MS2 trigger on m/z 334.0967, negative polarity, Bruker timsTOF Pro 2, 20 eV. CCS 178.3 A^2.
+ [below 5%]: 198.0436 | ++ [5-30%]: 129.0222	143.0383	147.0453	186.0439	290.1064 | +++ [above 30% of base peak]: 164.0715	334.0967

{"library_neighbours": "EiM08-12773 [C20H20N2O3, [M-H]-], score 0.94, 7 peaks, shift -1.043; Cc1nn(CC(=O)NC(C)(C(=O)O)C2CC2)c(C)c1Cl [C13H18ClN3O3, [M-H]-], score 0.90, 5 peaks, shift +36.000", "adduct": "[M-H]-", "candidate_formulas": "C13H21NO7S (+0.3 ppm), C11H15F2N5O5 (-0.4 ppm), C16H18ClN3O3 (+0.9 ppm), C12H16F3N5OS (+3.6 ppm); 71 CHNOPSFCl formulas within 10 ppm", "formula": "C16H18ClN3O3", "precursor_ion": "C16H17ClN3O3-", "fragments": "290.1064 C15H17ClN3O-, 198.0436 C8H9ClN3O-, 186.0439 C7H9ClN3O-, 164.0715 C9H10NO2-, 147.0453 C9H7O2-, 143.0383 C6H8ClN2-, 129.0222 C5H6ClN2-", "neutral_losses": "CO2 (carbon dioxide) to 290.1064", "smiles": "Cc1nn(CC(=O)NC(Cc2ccccc2)C(=O)O)c(C)c1Cl"}
